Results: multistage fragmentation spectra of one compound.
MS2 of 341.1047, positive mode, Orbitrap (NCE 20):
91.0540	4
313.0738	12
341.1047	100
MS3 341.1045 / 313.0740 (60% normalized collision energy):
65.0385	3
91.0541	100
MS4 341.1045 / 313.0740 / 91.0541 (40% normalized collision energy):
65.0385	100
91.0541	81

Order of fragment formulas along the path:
C19H18ClN2O2+, minus C2H4 gives C17H14ClN2O2+, minus C10H7ClN2O2 gives C7H7+
Precursor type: [M+H]+. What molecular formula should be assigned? C19H17ClN2O2. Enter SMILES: N(Cc1ccccc1)c1c(C(=O)OCC)cnc2c(Cl)cccc12. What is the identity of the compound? ethyl 4-(benzylamino)-8-chloro-3-quinolinecarboxylate.
